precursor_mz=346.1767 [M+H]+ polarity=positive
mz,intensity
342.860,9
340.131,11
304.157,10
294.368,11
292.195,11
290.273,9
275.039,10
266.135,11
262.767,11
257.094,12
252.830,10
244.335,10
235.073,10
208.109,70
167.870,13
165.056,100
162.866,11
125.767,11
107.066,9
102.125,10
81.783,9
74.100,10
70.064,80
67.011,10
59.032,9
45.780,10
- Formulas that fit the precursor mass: C9H25FN7O4P (+1.3 ppm), C18H23N3O4 (+1.6 ppm), C13H29F2N3OS2 (-7.5 ppm); 47 CHNOPSFCl formulas within 10 ppm
- So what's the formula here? C18H23N3O4
- Main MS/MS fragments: 257.094 C14H13N2O3+; 208.109 C10H14N3O2+; 70.064 C4H8N+
- To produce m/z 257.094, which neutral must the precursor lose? C4H11NO
- Structure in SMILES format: COc1ccc(C2CCCN2C(=O)NCc2cc(C)no2)cc1OC
- MS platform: Bruker timsTOF Pro 2
- Which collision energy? stepped 20/40/60 eV
- CCS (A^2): 169.2
